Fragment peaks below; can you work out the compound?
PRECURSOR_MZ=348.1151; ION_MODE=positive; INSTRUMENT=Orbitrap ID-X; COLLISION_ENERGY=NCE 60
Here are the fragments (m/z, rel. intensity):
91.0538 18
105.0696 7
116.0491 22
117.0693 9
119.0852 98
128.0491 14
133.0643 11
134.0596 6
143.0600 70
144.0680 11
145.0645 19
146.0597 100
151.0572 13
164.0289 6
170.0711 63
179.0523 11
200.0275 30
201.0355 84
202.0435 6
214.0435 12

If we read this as [M+H]+, the neutral should be 348.1151 - 1.0073 = 347.1078 Da.
Formula: C20H17N3OS, -4.1 ppm, RDBE 14 (one of 45 candidates at 5 ppm).
Candidate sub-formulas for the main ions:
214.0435 C11H8N3S+, loss of C9H10O
201.0355 C10H7N3S+, loss of C10H11O
200.0275 C10H6N3S+, loss of C10H12O
170.0711 C10H8N3+, loss of C10H10OS
151.0572 C9H11S+, loss of C11H7N3O
145.0645 C10H9O+, loss of C10H9N3S
133.0643 C9H9O+, loss of C11H9N3S
119.0852 C9H11+, loss of C11H7N3OS
91.0538 C7H7+, loss of C13H11N3OS
The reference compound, Cc1ccc(C(=O)CSc2nnc3ccc4ccccc4n23)cc1C, has the formula C20H17N3OS.
